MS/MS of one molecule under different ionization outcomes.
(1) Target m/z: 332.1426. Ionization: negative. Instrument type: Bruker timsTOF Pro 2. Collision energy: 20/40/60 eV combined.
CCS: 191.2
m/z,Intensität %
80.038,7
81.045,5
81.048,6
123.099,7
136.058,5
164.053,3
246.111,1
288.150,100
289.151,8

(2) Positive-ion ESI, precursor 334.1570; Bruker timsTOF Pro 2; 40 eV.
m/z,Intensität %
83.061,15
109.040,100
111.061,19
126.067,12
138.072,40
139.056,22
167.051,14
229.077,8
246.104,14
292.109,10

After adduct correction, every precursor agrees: 333.1499 from 332.1426 as [M-H]-, 333.1497 from 334.1570 as [M+H]+.
{"formula": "C17H20FN3O3", "fragments": "from the [M+H]+ precursor, 246.104 C13H13FN3O+, 139.056 C8H8FO+, 138.072 C8H9FN+, 111.061 C7H8F+, 83.061 C4H7N2+", "smiles": "n1(C(C)C)cc(C(=O)NC(C(=O)O)c2ccc(F)c(C)c2)c(C)n1", "name": "2-(4-fluoro-3-methylphenyl)-2-{[3-methyl-1-(propan-2-yl)-1H-pyrazol-4-yl]formamido}acetic acid"}
